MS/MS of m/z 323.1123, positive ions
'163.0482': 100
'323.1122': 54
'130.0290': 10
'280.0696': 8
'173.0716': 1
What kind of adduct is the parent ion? [M+H]+
Elemental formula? C15H13F3N4O
Which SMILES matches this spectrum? n1(CC(F)(F)F)ccnc1CN(C)C(=O)c1cccc(C#N)c1
Which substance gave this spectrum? 3-cyano-N-methyl-N-{[1-(2,2,2-trifluoroethyl)-1H-imidazol-2-yl]methyl}benzamide
Instrument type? Bruker timsTOF Pro 2
Energy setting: 20 eV
CCS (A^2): 174.6
